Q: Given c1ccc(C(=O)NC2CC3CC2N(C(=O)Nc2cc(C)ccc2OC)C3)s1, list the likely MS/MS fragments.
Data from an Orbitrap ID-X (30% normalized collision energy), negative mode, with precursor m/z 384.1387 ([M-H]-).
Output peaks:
strong (>30%): 41.9980 121.0527 136.0761
medium (5-30%): 44.9976 82.9955 148.0398 300.1351 384.1392
